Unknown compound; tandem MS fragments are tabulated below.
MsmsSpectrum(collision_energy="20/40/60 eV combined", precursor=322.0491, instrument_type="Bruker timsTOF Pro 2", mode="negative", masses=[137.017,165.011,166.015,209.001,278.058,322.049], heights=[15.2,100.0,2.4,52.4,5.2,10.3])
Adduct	[M-H]-
Formula	C15H14ClNO5
Smiles	Cc1c(C(=O)N2CCOCC2C(=O)O)oc2c(Cl)cccc12
